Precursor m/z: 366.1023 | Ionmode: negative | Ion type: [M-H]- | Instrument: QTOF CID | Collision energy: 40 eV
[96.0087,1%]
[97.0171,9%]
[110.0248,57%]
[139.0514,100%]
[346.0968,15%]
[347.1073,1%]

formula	C17H19ClFN3O3
groups	imide, urea, benzene ring, pyrrolidine, aryl fluoride, aryl chloride
smiles	CC(C)(CNC(=O)N1CC2C(=O)NC(=O)C2C1)c1c(F)cccc1Cl
